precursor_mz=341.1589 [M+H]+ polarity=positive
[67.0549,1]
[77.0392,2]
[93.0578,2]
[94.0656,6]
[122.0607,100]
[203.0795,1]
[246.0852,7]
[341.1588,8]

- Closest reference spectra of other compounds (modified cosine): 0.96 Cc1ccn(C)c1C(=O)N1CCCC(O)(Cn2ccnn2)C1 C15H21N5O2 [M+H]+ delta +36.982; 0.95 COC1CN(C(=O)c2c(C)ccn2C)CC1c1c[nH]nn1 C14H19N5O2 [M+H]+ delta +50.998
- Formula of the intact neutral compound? C16H19F3N4O
- Proposed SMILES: Cc1ccn(C)c1C(=O)N1CCCC(c2ncc(C(F)(F)F)[nH]2)C1
- Give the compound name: 1-(1,3-dimethyl-1H-pyrrole-2-carbonyl)-3-[5-(trifluoromethyl)-1H-imidazol-2-yl]piperidine
- Instrument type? Bruker timsTOF Pro 2
- Collision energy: 20/40/60 eV combined
- CCS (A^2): 171.3
